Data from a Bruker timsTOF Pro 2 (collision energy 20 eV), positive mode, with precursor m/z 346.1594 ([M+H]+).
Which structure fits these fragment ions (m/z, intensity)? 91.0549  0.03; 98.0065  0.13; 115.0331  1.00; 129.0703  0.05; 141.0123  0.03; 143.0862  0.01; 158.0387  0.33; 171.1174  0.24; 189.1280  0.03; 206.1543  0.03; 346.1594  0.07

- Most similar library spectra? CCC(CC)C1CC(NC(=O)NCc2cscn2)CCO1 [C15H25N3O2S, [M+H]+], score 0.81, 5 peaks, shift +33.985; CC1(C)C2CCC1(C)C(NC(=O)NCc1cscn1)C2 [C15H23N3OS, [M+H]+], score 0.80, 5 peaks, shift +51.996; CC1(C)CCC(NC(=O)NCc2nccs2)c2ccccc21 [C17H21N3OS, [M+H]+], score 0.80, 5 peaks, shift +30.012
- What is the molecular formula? C18H23N3O2S
- Propose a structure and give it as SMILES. C1CCC(CO)(C(NC(=O)NCc2nccs2)c2ccccc2)C1
